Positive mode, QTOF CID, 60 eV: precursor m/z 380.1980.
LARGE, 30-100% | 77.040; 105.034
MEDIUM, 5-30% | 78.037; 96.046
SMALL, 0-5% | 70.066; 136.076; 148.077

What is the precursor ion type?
[M+H]+
Candidate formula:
C22H25N3O3
Annotate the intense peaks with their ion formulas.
105.034 C7H5O+, 96.046 C5H6NO+, 77.040 C6H5+
Loss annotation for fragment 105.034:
C15H21N3O2
How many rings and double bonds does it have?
12
Identify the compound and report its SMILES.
O=C(c1ccccc1)N1CCC(C(=O)N2CCC(Oc3ccccn3)C2)CC1
